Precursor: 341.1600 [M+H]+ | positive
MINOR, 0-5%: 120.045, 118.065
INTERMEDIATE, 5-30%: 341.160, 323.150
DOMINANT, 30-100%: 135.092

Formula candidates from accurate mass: C15H24ClF3N2O (-0.6 ppm), C18H20N4O3 (-2.4 ppm), C11H25N4O6P (+4.6 ppm); 27 CHNOPSFCl formulas within 5 ppm
MolecularFormula: C18H20N4O3
Best-matching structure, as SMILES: c1nc(C(=O)Nc2ccc(C(=O)OC)cc2)cc(N2CCCCC2)n1
MS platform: Orbitrap ID-X
CE: 45% (normalized)
